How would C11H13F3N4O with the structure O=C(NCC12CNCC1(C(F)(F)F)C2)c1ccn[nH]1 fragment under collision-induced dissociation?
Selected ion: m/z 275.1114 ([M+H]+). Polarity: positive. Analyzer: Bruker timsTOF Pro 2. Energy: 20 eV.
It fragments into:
 ProductMz  Intensity
    95.024       0.17
   112.051       0.23
   144.062       0.21
   164.068       1.00
   255.105       0.02
   257.101       0.17
   275.112       0.95
CCS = 154.0
